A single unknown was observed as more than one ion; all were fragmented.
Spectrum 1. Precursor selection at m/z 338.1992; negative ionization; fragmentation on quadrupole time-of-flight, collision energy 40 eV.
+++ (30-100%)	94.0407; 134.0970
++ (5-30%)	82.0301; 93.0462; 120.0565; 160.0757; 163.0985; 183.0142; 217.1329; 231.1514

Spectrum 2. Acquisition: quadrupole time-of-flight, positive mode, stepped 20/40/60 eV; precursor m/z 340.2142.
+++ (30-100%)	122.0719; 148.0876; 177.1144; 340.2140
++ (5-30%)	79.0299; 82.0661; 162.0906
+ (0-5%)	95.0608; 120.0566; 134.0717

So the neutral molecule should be 339.2065 from 338.1992 as [M-H]-; 339.2069 from 340.2142 as [M+H]+.
formula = C19H25N5O
fragments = from the [M+H]+ precursor, 177.1144 C9H13N4+; 162.0906 C10H12NO+; 148.0876 C8H10N3+; 122.0719 C6H8N3+; 82.0661 C5H8N+
smiles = Cc1cc(C)c(NC(=O)CN2CCN(c3cnccn3)CC2)c(C)c1
